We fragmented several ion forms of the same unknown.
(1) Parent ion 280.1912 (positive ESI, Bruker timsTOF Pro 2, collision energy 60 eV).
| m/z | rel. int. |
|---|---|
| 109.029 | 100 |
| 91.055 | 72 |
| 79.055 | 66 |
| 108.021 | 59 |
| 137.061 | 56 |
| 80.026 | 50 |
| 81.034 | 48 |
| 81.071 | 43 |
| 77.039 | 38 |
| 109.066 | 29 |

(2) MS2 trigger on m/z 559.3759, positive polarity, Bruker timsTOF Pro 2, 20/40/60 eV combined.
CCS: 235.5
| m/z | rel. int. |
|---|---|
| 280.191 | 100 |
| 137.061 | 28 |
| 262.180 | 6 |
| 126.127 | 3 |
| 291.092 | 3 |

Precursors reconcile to 279.1839 from 280.1912 as [M+H]+, 279.1843 from 559.3759 as [2M+H]+.
formula: C16H25NO3
fragments: from the [2M+H]+ precursor, 280.191 C16H26NO3+, 262.180 C16H24NO2+, 137.061 C8H9O2+, 126.127 C8H16N+
smiles: CCCc1occc1C(=O)N1CCC(O)CC(C)(C)C1
